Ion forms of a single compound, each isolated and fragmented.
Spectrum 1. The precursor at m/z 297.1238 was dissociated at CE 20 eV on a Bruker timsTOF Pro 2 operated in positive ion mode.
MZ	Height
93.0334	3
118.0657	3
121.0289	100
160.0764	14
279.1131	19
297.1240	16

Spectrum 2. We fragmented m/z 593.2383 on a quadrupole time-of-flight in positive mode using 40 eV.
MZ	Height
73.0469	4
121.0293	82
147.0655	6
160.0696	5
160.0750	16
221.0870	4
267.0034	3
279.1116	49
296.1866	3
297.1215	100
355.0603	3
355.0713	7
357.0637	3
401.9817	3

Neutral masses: 296.1165 from 297.1238 as [M+H]+, 296.1155 from 593.2383 as [2M+H]+.
1. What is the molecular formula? C17H16N2O3
2. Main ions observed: from the [2M+H]+ precursor, 297.1215 C17H17N2O3+, 279.1116 C17H15N2O2+, 160.0750 C10H10NO+, 121.0293 C7H5O2+
3. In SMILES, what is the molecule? C1(CNC(=O)c2cccc(O)c2)CC(=O)Nc2ccccc21
4. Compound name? 3-hydroxy-N-[(2-oxo-1,2,3,4-tetrahydroquinolin-4-yl)methyl]benzamide
